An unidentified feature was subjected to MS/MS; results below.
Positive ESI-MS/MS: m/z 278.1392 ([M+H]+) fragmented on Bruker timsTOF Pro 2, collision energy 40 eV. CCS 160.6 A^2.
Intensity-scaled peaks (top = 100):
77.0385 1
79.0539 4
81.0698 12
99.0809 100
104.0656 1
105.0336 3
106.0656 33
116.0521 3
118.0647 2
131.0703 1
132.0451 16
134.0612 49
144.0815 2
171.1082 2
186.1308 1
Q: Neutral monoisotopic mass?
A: 277.1314
Q: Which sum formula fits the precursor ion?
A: C15H20NO4+
Q: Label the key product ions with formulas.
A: 134.0612 C8H8NO+; 106.0656 C7H8N+; 99.0809 C6H11O+
Q: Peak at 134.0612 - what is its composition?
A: C8H8NO+
Q: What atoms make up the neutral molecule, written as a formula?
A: C15H19NO4
Q: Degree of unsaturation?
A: 7
Q: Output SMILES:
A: CC1CC(C)C(C(=O)Nc2ccccc2CC(=O)O)O1
